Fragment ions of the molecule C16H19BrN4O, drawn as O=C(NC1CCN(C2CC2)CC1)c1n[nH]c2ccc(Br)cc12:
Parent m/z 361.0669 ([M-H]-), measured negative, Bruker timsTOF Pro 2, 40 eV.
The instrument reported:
	mass_to_charge:333.0349 intensity:100 annotation:C14H14BrN4O-
	mass_to_charge:194.9562 intensity:73 annotation:C7H4BrN2-
	mass_to_charge:78.9189 intensity:24 annotation:Br-
	mass_to_charge:361.0644 intensity:11 annotation:C16H18BrN4O-
CCS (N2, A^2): 187.5
